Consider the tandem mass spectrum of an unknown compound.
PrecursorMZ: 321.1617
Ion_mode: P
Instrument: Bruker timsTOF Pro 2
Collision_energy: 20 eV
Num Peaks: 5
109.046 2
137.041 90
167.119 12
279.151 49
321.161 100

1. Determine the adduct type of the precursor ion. [M+H]+
2. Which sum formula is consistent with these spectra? C17H21FN2O3
3. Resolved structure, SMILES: CC(=O)N1CCOC2CCN(C(=O)c3ccc(F)c(C)c3)CC21
4. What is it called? 1-[6-(4-fluoro-3-methylbenzoyl)-octahydro-2H-pyrido[4,3-b][1,4]oxazin-4-yl]ethan-1-one
